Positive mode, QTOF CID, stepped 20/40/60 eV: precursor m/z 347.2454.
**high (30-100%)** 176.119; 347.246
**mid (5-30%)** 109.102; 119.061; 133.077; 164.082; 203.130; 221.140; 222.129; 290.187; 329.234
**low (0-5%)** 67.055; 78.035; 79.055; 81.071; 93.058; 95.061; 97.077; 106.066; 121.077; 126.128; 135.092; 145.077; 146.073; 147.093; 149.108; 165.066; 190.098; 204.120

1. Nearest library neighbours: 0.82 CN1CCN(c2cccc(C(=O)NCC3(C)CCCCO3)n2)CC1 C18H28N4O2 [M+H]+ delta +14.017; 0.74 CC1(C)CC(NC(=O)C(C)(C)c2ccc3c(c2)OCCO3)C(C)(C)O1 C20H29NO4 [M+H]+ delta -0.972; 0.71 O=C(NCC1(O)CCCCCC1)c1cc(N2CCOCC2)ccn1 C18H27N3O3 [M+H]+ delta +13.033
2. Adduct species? [M+H]+
3. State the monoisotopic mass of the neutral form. 346.2369
4. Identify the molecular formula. C19H30N4O2
5. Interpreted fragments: 329.234 C19H29N4O+; 290.187 C16H24N3O2+; 221.140 C11H17N4O+; 176.119 C10H14N3+; 164.082 C8H10N3O+; 133.077 C8H9N2+; 119.061 C7H7N2+; 109.102 C8H13+
6. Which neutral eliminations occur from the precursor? H2O (water) to 329.234
7. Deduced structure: CN1CCN(c2cccc(C(=O)NC(CCO)C3CCCC3)n2)CC1
8. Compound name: N-(1-cyclopentyl-3-hydroxypropyl)-6-(4-methylpiperazin-1-yl)pyridine-2-carboxamide
